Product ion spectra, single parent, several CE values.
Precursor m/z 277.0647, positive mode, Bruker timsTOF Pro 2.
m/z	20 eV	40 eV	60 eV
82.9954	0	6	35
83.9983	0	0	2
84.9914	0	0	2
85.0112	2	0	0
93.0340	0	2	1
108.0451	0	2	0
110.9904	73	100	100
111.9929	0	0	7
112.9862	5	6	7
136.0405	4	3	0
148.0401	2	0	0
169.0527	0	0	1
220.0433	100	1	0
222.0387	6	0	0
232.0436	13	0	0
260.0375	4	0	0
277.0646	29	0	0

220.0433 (C11H10NO2S+) is most intense at low collision energy but is overtaken by 110.9904 (C5H3OS+) at high collision energy.
Which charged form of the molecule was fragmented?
[M+H]+
Major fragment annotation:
232.0436 C12H10NO2S+, 220.0433 C11H10NO2S+, 110.9904 C5H3OS+, 82.9954 C4H3S+
From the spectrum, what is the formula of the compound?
C13H12N2O3S
Assigned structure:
NC(=O)COc1cccc(NC(=O)c2ccsc2)c1
Library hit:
N-[3-(carbamoylmethoxy)phenyl]thiophene-3-carboxamide
